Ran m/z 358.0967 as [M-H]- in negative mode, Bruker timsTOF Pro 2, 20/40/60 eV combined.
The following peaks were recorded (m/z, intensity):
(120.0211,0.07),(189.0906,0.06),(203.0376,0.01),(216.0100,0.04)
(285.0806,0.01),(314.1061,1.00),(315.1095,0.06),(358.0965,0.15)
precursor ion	C18H17ClN3O3-
formula	C18H18ClN3O3
smiles	O=C(O)c1cnc(C(=O)N(Cc2ccccc2Cl)C2CCCC2)cn1
